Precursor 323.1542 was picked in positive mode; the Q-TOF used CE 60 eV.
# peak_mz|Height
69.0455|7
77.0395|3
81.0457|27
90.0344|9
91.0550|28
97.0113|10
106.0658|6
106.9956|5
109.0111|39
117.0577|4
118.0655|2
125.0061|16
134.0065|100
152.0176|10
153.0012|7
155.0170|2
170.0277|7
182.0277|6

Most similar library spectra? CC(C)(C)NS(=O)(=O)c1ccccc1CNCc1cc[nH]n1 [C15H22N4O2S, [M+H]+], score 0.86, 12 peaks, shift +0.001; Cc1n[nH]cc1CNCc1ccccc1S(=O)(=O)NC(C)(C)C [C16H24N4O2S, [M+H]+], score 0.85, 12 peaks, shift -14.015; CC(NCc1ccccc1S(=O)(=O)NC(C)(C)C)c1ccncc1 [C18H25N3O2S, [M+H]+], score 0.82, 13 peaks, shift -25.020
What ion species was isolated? [M+H]+
Molecule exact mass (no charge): 322.1463
Formula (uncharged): C15H22N4O2S
Product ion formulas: 152.0176 C7H6NOS+, 134.0065 C7H4NS+, 125.0061 C6H5OS+, 109.0111 C6H5S+, 97.0113 C5H5S+, 91.0550 C7H7+, 81.0457 C4H5N2+, 69.0455 C3H5N2+
Structurally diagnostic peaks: 91.0550 = benzyl/tropylium
Does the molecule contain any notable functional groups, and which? secondary amine; sulfonamide; benzene ring; imidazole
Identify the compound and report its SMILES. CC(C)(C)NS(=O)(=O)c1ccccc1CNCc1ncc[nH]1
